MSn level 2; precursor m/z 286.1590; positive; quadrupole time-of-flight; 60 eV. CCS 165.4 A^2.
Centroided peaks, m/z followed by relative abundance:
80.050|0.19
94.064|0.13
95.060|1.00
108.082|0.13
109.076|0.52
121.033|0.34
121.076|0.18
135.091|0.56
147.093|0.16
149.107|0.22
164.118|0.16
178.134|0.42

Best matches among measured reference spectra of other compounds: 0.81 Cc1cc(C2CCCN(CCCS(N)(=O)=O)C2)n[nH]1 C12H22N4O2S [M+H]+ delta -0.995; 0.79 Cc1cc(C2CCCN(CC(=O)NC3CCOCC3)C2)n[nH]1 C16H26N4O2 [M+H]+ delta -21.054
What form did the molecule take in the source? [M+H]+
Formula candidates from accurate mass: C13H20F5N (+0.5 ppm), C13H23N3O2S (+2.2 ppm), C11H25FNO4P (+4.2 ppm), C15H24ClNO2 (+7.6 ppm), C15H21F2NO2 (-8.1 ppm); 16 CHNOPSFCl formulas within 10 ppm
Anyone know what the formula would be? C13H23N3O2S
Which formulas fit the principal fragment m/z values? 135.091 C8H11N2+; 109.076 C6H9N2+; 95.060 C5H7N2+
Structure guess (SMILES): Cc1cc(C2CCCN(CCCS(C)(=O)=O)C2)n[nH]1
